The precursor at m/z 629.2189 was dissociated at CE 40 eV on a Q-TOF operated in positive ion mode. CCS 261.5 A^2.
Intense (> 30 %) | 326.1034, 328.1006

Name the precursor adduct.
[2M+Na]+
exact_mass_neutral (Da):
303.1138
Write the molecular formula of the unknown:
C16H18ClN3O
Equivalents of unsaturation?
9
